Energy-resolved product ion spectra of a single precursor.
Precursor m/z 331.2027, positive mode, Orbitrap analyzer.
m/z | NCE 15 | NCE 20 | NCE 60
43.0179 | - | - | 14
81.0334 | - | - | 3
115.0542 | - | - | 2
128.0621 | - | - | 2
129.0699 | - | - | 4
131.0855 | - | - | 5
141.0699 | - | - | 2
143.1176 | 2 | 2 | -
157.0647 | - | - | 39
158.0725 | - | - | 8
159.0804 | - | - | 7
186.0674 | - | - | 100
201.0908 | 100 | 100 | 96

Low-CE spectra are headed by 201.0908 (C13H13O2+); high-CE spectra are headed by 186.0674 (C12H10O2+).
Adduct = [M+H]+
Fragments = 201.0908 C13H13O2+; 186.0674 C12H10O2+; 157.0647 C11H9O+; 43.0179 C2H3O+
Formula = C19H26N2O3
Smiles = CC(O)c1ccc(-c2ccc(CNCCN3CCOCC3)o2)cc1
